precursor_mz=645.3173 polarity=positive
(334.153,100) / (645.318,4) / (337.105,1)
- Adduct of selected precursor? [2M+Na]+
- Neutral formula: C18H21N3O2
- Which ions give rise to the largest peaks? 334.153 C18H21N3NaO2+
- Ring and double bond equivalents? 10
- Instrument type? Bruker timsTOF Pro 2
- Energy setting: stepped 20/40/60 eV
- Collision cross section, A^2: 246.2
